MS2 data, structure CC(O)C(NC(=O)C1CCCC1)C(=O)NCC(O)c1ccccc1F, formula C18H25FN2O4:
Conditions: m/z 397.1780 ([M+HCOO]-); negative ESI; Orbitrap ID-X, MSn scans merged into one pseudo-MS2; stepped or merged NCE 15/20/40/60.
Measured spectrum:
112.077 | 23% C6H10NO-
115.051 | 18% C4H7N2O2-
116.050 | 10% C8H6N-
152.072 | 16% C8H10NO2-
193.098 | 15% C10H13N2O2-
211.109 | 44% C10H15N2O3-
307.146 | 100% C16H20FN2O3-
351.172 | 36% C18H24FN2O4-
